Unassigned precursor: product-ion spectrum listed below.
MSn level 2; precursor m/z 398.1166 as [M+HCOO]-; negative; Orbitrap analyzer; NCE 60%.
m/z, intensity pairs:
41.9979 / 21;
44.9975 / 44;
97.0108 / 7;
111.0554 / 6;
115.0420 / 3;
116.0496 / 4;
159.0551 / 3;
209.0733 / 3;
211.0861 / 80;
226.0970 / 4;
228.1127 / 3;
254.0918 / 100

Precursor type [M+HCOO]-; M(neutral) = 398.1166 - 44.9982 = 353.1184 Da.
Of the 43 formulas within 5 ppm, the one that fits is C19H19N3O2S (-4.0 ppm, RDBE 12).
Interpreting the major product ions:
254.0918 C14H12N3O2-, loss of C6H8O2S
211.0861 C13H11N2O-, loss of C7H9NO3S
111.0554 C5H7N2O-, loss of C15H13NO3S
97.0108 C5H5S-, loss of C15H15N3O4
41.9979 CNO-, loss of C19H20N2O3S; cyanate
Bond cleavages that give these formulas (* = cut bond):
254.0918 *C(=O)NC1CCN(C(=O)c2ccc3cc[nH]c3c2)C1
211.0861 *C1CCN(C(=O)c2ccc3cc[nH]c3c2)C1
97.0108 *Cc1ccsc1
Record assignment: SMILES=O=C(Cc1ccsc1)NC1CCN(C(=O)c2ccc3cc[nH]c3c2)C1; formula=C19H19N3O2S
Isomers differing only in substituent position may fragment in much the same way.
